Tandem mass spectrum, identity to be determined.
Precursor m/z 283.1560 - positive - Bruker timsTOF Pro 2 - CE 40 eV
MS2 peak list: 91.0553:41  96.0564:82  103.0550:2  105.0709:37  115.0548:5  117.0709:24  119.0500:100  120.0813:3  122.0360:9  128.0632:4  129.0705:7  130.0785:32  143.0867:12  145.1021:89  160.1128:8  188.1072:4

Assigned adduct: [M+H]+. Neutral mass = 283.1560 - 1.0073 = 282.1487 Da.
Against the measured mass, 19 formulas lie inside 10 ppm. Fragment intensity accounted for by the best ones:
C13H19FN4O2 -1.7 ppm, 100%
C16H18N4O +2.3 ppm, 100%
C14H23N2O2P -3.5 ppm, 80%
C9H15FN10 +7.8 ppm, 76%
C13H22N4OS -9.6 ppm, 100%
Rather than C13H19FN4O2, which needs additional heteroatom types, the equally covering C16H18N4O is selected (+2.3 ppm, RDBE 10).
Given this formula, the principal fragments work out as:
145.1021 C11H13+, loss of C5H6N4O
130.0785 C10H10+, loss of C6H9N4O
105.0709 C8H9+, loss of C8H10N4O
96.0564 C4H6N3+, loss of C12H13NO
91.0553 C7H7+, loss of C9H12N4O; benzyl/tropylium
The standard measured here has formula C16H18N4O and structure N1(C(=O)Nc2ccncn2)CCCC1c1ccccc1C.
